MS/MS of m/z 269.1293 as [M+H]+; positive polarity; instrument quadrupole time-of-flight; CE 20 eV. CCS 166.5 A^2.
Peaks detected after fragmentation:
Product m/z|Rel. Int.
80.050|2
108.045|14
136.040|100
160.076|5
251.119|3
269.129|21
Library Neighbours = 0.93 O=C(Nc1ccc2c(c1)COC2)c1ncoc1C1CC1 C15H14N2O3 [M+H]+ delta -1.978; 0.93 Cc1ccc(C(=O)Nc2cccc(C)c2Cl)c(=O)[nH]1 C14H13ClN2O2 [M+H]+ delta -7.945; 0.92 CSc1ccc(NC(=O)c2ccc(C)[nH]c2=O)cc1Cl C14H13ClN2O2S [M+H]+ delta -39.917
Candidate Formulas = C14H21O3P (-3.0 ppm), C16H16N2O2 (+3.2 ppm), C15H21ClO2 (-3.7 ppm), C8H20N4O4S (+5.6 ppm); 19 CHNOPSFCl formulas within 10 ppm
Formula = C16H16N2O2
Smiles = O=C(Nc1ccc2c(c1)CCC2)c1ncoc1C1CC1
